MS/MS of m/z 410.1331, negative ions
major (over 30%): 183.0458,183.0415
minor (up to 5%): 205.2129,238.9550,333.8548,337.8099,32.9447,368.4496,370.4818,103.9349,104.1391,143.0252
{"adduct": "[M-H]-", "candidate_formulas": "C19H20F3N3O4 (-0.5 ppm), C13H21F3N7O3P (+2.0 ppm), C12H26FNO13 (+3.8 ppm), C12H25F4N5O2S2 (+4.4 ppm), C13H26F4N3O3PS (+8.5 ppm); 160 CHNOPSFCl formulas within 10 ppm", "formula": "C19H20F3N3O4", "smiles": "Cc1cc(=O)c(C(=O)NC2(CCO)CCOC2)nn1-c1cccc(C(F)(F)F)c1", "instrument": "Bruker timsTOF Pro 2", "collision_energy": "60 eV", "ccs": "202.1"}
